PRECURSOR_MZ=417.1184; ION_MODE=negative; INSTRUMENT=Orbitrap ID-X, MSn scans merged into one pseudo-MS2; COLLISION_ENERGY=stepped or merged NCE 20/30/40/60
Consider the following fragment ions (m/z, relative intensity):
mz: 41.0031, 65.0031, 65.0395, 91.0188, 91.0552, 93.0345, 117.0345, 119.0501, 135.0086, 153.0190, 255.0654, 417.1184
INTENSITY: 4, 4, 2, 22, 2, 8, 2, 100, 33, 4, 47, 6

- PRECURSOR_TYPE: [M-H]-
- Monoisotopic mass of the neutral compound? 418.1264
- Elemental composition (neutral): C21H22O9
- Chemotaxonomic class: Flavonoids / Flavonoid glycosides
- Compound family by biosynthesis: Shikimates and Phenylpropanoids / Flavonoids
- Library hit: Liquiritin
- Output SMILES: C1(O)C(Oc2ccc(C3CC(=O)c4ccc(O)cc4O3)cc2)OC(CO)C(O)C1O
